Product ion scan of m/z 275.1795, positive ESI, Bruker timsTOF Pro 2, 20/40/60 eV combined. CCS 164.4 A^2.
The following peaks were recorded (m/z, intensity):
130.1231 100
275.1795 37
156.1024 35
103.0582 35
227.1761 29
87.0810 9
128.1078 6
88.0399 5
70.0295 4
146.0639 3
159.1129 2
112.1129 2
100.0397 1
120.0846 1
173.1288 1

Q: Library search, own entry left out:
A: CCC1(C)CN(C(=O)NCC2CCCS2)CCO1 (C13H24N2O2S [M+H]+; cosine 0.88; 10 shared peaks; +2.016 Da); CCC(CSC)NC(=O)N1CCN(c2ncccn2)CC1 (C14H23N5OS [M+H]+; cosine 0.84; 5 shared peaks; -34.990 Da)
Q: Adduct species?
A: [M+H]+
Q: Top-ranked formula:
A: C13H26N2O2S
Q: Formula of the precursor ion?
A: C13H27N2O2S+
Q: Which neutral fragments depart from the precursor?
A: CH4S (methanethiol) to 227.1761
Q: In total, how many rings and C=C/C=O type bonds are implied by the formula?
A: 2
Q: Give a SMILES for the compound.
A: CCC(CSC)NC(=O)N1CCOC(C)(CC)C1
